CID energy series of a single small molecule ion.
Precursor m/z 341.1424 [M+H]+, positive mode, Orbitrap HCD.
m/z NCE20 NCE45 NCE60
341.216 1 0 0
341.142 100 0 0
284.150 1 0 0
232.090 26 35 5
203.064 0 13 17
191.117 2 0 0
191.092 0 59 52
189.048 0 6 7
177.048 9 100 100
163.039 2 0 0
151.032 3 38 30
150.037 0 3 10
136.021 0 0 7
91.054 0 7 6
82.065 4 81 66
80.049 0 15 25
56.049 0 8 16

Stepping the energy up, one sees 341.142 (C18H21N4OS+) lose its lead to 177.048 (C9H9N2S+).
Fragments: 232.090 C12H14N3S+; 203.064 C11H11N2S+; 177.048 C9H9N2S+; 151.032 C7H7N2S+; 82.065 C5H8N+; 80.049 C5H6N+; 56.049 C3H6N+
Formula: C18H20N4OS
Name: 2-{4-[(5-cyclopropyl-1,2-oxazol-3-yl)methyl]piperazin-1-yl}-1,3-benzothiazole
Smiles: c1(N2CCN(Cc3cc(C4CC4)on3)CC2)nc2ccccc2s1
